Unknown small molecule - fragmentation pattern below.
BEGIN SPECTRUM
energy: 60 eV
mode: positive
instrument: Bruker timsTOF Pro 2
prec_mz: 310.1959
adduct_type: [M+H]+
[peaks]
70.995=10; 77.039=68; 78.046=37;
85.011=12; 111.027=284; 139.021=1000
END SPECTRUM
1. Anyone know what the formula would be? C16H27N3OS
2. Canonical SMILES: C1CN(C)CCN1CC(C)CNC(=O)c1cc(C)sc1C
